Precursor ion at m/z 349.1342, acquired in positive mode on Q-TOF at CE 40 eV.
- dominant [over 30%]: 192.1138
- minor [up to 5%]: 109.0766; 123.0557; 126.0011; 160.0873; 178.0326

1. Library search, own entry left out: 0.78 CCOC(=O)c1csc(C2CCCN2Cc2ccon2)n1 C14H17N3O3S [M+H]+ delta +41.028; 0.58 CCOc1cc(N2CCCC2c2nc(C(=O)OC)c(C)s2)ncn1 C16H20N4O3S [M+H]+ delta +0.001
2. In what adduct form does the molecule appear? [M+H]+
3. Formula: C16H20N4O3S
4. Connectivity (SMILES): COC(=O)c1nc(C2CCCN2c2nc(C)cc(OC)n2)sc1C
